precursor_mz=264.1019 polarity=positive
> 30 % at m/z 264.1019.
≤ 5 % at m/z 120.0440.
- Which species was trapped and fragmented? [M+H]+
- What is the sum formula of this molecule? C17H13NO2
- Exercise: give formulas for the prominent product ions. 120.0440 C7H6NO+
- So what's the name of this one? HAMNO
- Molecular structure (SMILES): Oc1ccccc1N=Cc1c(O)ccc2ccccc12
- MS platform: Orbitrap ID-X
- Energy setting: NCE 20%
